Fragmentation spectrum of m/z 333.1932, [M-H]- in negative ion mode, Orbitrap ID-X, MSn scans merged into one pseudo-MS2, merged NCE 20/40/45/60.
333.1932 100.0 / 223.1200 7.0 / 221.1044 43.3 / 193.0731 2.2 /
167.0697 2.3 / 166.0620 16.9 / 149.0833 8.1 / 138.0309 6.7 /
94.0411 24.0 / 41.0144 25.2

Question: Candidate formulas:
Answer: C17H26N4O3 (0.0 ppm), C17H34O2S2 (+1.4 ppm), C12H27ClN8O (+2.5 ppm), C12H26F4N4O2 (+3.9 ppm), C16H30O7 (+4.0 ppm); 11 CHNOPSFCl formulas within 5 ppm
Question: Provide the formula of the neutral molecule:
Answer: C17H26N4O3
Question: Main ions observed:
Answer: 223.1200 C10H15N4O2-; 221.1044 C10H13N4O2-; 166.0620 C7H8N3O2-; 149.0833 C7H9N4-; 94.0411 C4H4N3-
Question: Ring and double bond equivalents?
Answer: 7
Question: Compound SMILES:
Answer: C=CC(C)(CC)C(=O)N1CCC(c2nc(C(=O)OCC)n[nH]2)CC1
